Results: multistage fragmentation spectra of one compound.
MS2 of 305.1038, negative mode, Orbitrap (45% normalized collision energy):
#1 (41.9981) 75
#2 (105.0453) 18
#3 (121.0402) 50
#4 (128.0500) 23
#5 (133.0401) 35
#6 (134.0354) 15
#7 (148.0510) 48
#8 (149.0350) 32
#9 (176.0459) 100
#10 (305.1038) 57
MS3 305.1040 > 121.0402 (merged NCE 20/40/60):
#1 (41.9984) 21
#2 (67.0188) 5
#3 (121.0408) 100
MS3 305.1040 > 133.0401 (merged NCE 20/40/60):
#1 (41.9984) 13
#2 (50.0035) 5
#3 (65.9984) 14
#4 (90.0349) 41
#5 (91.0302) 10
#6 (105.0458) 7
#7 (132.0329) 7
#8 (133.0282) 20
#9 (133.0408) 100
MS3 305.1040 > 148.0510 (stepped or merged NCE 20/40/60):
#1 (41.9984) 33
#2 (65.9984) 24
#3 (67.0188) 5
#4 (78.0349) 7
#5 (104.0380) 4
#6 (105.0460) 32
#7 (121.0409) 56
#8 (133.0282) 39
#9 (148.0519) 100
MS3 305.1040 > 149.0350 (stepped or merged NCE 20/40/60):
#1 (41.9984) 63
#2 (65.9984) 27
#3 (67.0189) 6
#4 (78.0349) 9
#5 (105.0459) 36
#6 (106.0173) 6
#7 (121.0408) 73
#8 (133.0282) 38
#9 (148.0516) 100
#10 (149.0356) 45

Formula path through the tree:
C17H13N4O2- -(C11H8N2O)-> C6H5N2O-
C17H13N4O2- -(C10H8N2O)-> C7H5N2O-
C17H13N4O2- -(C10H7NO)-> C7H6N3O-
C17H13N4O2- -(C10H8N2)-> C7H5N2O2-
adduct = [M-H]-
formula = C17H14N4O2
smiles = c1nc2c(c(=O)[nH]1)CCN(C(=O)c1cncc3ccccc13)C2
name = 7-(isoquinoline-4-carbonyl)-3H,4H,5H,6H,7H,8H-pyrido[3,4-d]pyrimidin-4-one
